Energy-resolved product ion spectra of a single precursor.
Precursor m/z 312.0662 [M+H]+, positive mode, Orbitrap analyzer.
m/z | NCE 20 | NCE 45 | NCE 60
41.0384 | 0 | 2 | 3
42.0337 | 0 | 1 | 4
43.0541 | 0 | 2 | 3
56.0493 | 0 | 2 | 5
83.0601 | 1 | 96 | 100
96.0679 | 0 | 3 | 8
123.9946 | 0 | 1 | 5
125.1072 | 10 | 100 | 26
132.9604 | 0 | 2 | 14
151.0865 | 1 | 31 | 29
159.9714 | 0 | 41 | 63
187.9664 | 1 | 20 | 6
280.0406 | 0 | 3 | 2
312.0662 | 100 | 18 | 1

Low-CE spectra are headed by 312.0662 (C14H16Cl2N3O+); high-CE spectra are headed by 83.0601 (C4H7N2+).
fragments: 187.9664 C7H4Cl2NO+; 159.9714 C6H4Cl2N+; 151.0865 C8H11N2O+; 125.1072 C7H13N2+; 83.0601 C4H7N2+
formula: C14H15Cl2N3O
smiles: CCCc1cc(C(=O)Nc2cccc(Cl)c2Cl)n(C)n1
name: N-(2,3-dichlorophenyl)-2-methyl-5-propylpyrazole-3-carboxamide
